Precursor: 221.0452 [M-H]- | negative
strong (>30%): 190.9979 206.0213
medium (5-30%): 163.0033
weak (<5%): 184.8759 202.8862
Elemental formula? C11H10O5
Peak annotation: 206.0213 C10H6O5-; 190.9979 C9H3O5-; 163.0033 C8H3O4-
Chemical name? Isofraxidin
Predicted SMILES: COc1cc2ccc(=O)oc2c(OC)c1O
Known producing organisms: Eleutherococcus senticosus, Artemisia minor, Artemisia annua, among others
Instrument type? Orbitrap ID-X
Collision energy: 30% (normalized)
